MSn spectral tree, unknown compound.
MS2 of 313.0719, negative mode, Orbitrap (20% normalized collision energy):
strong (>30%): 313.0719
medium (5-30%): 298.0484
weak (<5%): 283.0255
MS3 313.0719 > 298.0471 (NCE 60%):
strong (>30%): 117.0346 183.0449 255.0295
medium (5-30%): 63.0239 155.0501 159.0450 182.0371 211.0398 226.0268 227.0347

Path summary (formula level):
C17H13O6- -(CH3)-> C16H10O6-
1. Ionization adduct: [M-H]-
2. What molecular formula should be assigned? C17H14O6
3. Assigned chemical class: Phenylpropanoids and polyketides > Flavonoids
4. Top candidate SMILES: c1(OC)c(-c2ccc(OC)cc2)oc2cc(O)cc(O)c2c1=O
5. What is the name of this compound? Ermanin
